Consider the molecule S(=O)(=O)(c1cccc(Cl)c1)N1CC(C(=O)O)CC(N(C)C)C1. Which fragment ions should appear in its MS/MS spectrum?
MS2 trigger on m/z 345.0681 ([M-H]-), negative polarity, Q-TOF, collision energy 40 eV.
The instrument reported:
masses = [111.0014, 174.9630, 189.9734, 245.0153, 256.0222, 301.0795];
heights = [9, 100, 10, 5, 23, 17];
